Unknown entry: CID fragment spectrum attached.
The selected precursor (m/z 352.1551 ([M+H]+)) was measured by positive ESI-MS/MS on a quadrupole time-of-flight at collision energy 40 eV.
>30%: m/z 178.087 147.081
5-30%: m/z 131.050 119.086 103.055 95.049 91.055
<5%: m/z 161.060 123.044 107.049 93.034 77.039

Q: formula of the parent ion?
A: C21H22NO4+
Q: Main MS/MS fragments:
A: 178.087 C10H12NO2+, 147.081 C10H11O+, 131.050 C9H7O+, 119.086 C9H11+, 103.055 C8H7+
Q: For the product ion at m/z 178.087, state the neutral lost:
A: C11H10O2
Q: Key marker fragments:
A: 91.055 = benzyl/tropylium, 77.039 = phenyl
Q: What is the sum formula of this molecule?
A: C21H21NO4
Q: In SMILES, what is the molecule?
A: O=C(NC1(c2ccc3c(c2)OCO3)CC1)C1CCCc2c(O)cccc21
